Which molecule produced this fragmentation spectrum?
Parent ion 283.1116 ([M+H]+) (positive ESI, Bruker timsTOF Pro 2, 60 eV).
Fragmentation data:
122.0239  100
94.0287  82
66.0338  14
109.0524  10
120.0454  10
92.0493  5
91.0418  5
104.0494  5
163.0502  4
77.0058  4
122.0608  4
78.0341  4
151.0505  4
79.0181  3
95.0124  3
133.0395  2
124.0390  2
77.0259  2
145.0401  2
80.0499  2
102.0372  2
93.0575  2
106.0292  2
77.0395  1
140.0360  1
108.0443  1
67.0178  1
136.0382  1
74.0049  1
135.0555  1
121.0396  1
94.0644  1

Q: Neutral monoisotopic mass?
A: 282.1038
Q: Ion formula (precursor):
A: C13H19N2O3S+
Q: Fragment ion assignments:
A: 163.0502 C8H7N2O2+, 122.0239 C6H4NO2+, 120.0454 C7H6NO+, 104.0494 C7H6N+, 94.0287 C5H4NO+, 92.0493 C6H6N+, 91.0418 C6H5N+, 66.0338 C4H4N+
Q: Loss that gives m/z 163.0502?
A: C5H12OS
Q: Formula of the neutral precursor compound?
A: C13H18N2O3S
Q: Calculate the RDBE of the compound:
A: 6
Q: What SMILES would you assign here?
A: O=S1CCN(C(=O)c2ccc(OC(C)C)nc2)CC1
